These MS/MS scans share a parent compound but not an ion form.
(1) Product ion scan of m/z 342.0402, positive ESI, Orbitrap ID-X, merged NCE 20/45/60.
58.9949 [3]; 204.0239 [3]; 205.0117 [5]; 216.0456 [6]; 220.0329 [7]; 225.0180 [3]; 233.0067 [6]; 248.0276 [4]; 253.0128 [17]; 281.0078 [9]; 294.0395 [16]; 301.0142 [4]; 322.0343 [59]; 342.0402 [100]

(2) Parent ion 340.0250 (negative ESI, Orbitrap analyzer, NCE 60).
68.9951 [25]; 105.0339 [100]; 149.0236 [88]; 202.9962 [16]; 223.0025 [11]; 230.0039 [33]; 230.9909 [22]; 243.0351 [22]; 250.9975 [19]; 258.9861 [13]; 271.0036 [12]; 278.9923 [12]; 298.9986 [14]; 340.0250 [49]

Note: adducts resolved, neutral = 341.0329 from 342.0402 as [M+H]+, 341.0323 from 340.0250 as [M-H]-.
Q: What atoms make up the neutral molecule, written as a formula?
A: C15H10F3NO3S
Q: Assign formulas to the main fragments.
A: from the [M+H]+ precursor, 322.0343 C15H10F2NO3S+; 294.0395 C14H10F2NO2S+
Q: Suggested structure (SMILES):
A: Cc1nc(-c2c(C(F)(F)F)oc3cc(O)cc(C)c3c2=O)cs1
